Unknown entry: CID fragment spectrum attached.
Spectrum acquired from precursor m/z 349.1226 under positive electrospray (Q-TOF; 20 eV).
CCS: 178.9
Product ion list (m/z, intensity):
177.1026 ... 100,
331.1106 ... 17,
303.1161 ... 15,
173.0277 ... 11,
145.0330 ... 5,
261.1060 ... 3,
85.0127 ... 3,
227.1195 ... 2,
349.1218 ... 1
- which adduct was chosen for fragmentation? [M+H]+
- Which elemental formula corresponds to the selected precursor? C17H21N2O4S+
- What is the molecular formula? C17H20N2O4S
- Total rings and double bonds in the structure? 9
- What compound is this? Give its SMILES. c1(NC(=O)CC2(C(=O)O)CCSC2)cccc(N2CCCC2=O)c1
